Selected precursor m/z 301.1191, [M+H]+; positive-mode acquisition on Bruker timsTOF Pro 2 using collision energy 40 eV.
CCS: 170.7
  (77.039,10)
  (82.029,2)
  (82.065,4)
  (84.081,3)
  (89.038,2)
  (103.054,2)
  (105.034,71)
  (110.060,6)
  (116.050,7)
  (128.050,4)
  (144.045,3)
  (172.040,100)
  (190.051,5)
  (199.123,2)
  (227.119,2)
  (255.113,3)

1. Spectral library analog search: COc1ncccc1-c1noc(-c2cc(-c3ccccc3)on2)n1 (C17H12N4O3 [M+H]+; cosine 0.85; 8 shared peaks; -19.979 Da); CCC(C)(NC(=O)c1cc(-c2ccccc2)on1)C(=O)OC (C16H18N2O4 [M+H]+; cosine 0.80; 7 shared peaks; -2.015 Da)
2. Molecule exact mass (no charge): 300.1110
3. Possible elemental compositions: C12H23F2O2PS (-2.1 ppm), C16H16N2O4 (+2.7 ppm), C14H21FN2S2 (-4.0 ppm), C13H20ClF3O2 (+4.8 ppm); 41 CHNOPSFCl formulas within 10 ppm
4. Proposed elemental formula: C16H16N2O4
5. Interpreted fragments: 172.040 C10H6NO2+, 116.050 C8H6N+, 77.039 C6H5+
6. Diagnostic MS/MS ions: 84.081 = tetrahydropyridinium (piperidine type); 77.039 = phenyl
7. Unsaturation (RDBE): 10
8. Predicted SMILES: O=C(O)C1CCCCN1C(=O)c1cc(-c2ccccc2)on1
